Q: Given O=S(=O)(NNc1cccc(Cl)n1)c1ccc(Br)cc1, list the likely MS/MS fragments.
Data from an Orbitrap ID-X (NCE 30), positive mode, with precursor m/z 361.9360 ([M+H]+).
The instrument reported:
          mass  rel. int. (%)            ion
============================================
       78.0335              2         C5H4N+
       96.0439              8
      142.0162            100      C5H5ClN3+
      143.0240             14
